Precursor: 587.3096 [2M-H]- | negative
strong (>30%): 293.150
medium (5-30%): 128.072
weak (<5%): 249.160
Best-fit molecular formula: C15H22N2O4
Main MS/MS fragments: 293.150 C15H21N2O4-; 249.160 C14H21N2O2-; 128.072 C6H10NO2-
Rings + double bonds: 6
Give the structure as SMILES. Cc1noc(C)c1CC(C)C(=O)NC1(C(=O)O)CCCC1
Library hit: 1-[3-(3,5-dimethyl-1,2-oxazol-4-yl)-2-methylpropanamido]cyclopentane-1-carboxylic acid
MS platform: Bruker timsTOF Pro 2
Which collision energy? 40 eV
Collision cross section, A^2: 239.4
